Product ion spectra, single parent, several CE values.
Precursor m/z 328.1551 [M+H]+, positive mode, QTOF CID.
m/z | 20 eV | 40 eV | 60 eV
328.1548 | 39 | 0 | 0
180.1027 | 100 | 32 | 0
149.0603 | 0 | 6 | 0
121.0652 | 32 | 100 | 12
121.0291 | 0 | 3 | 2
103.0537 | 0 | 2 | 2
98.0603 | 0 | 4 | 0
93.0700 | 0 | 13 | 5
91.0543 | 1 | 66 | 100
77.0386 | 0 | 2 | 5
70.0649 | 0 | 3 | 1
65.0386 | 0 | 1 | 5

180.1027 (C10H14NO2+) is most intense at low collision energy but is overtaken by 91.0543 (C7H7+) at high collision energy.
{"formula": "C19H21NO4", "smiles": "COc1ccccc1CC(=O)N(C)CC1COc2ccccc2O1"}
